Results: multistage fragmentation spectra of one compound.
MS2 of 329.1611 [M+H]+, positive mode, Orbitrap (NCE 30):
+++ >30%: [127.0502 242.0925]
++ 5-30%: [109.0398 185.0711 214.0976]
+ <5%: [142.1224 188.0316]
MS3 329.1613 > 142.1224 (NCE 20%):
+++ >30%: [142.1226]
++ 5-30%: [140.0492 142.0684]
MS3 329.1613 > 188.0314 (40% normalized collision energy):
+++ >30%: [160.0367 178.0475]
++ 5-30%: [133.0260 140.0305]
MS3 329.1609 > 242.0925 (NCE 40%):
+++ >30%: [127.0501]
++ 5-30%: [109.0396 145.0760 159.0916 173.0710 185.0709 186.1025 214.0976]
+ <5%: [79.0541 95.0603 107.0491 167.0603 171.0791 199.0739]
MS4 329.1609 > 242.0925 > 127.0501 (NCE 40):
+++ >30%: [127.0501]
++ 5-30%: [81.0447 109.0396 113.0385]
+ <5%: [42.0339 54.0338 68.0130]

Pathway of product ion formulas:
C17H21N4O3+ -(C4H9NO)-> C13H12N3O2+
What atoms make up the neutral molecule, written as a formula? C17H20N4O3. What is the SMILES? c1(C(=O)Nc2ccc(C)c(C(=O)N3CCOCC3)c2)cn(C)cn1.
